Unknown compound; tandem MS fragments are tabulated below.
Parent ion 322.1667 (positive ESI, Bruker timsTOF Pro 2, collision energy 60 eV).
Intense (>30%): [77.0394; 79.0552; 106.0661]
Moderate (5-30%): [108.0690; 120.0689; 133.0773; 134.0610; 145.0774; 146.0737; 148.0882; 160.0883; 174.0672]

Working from [M+H]+: M = 322.1667 - 1.0073 = 321.1594 Da.
Even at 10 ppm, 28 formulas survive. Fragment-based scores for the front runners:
C18H19N5O +1.4 ppm, 100%
C15H20FN5O2 -2.1 ppm, 100%
C16H24N3O2P -3.7 ppm, 100%
Result: C18H19N5O (+1.4 ppm, RDBE 12). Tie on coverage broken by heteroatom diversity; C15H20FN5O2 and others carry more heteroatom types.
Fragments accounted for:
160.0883 C9H10N3+, loss of C9H10N2O
134.0610 C8H8NO+, loss of C10H12N4
120.0689 C7H8N2+, loss of C11H12N3O
106.0661 C7H8N+, loss of C11H12N4O
77.0394 C6H5+, loss of C12H15N5O
Substructures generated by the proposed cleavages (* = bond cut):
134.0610 *C(=O)c1ccc(C)nc1C
106.0661 *c1ccc(C)nc1C
Identity: N-[6-(3,5-dimethyl-1H-pyrazol-1-yl)pyridin-3-yl]-2,6-dimethylpyridine-3-carboxamide, C18H19N5O, structure Cc1ccc(C(=O)Nc2ccc(-n3nc(C)cc3C)nc2)c(C)n1.
Be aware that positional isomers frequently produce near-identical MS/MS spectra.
